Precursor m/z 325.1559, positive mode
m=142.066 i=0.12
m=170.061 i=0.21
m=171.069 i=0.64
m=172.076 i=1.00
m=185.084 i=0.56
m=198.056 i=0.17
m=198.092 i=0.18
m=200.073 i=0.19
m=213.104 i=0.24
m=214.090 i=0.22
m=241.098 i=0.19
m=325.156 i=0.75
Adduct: [M+H]+
Formula: C19H20N2O3
Fragments: 241.098 C14H13N2O2+, 213.104 C13H13N2O+, 200.073 C12H10NO2+, 198.092 C13H12NO+, 185.084 C12H11NO+, 172.076 C11H10NO+, 171.069 C11H9NO+, 170.061 C11H8NO+
Groups: amide; benzene ring; pyridine; morpholine
Smiles: c1(Oc2ccccc2)cc(C(=O)N2CCOCC2C2CC2)ccn1
Instrument: Bruker timsTOF Pro 2
Collision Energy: 40 eV
Ccs: 180.3
